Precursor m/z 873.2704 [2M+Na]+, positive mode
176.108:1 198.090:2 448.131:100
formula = C22H23N3O4S
smiles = O=C(OC(C)C(=O)N(CC)c1ccccc1)c1sc2nc3n(c(=O)c2c1C)CCC3
instrument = Bruker timsTOF Pro 2
collision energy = 60 eV
ccs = 281.4
